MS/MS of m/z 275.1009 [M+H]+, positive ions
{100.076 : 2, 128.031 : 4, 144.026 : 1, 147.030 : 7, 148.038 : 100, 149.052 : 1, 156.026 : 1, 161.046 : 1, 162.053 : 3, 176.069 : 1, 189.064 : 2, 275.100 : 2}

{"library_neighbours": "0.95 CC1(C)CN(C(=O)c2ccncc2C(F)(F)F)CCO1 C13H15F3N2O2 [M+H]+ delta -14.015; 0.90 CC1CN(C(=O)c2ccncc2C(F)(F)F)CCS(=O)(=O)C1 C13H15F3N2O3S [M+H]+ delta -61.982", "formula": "C12H13F3N2O2", "smiles": "C1COC(C)CN1C(=O)c1ccncc1C(F)(F)F", "instrument": "Bruker timsTOF Pro 2", "collision_energy": "40 eV", "ccs": "158.7"}
